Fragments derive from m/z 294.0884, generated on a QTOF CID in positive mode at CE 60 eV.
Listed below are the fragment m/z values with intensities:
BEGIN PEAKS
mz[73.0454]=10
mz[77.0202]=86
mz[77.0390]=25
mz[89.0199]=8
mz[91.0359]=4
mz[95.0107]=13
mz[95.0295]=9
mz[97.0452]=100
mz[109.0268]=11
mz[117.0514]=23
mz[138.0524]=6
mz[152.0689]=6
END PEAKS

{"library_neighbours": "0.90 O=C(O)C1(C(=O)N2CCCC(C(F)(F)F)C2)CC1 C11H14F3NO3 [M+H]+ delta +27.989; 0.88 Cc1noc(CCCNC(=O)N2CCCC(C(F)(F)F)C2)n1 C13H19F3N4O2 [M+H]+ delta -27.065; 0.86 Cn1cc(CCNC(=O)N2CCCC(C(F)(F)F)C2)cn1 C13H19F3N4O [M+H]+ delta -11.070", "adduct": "[M+H]+", "neutral_mass": "293.0810", "formula": "C11H14F3N3OS", "fragments": "117.0514 C6H7F2+, 97.0452 C6H6F+, 77.0202 C3H3F2+", "smiles": "CCc1nnsc1C(=O)N1CCCC(C(F)(F)F)C1"}
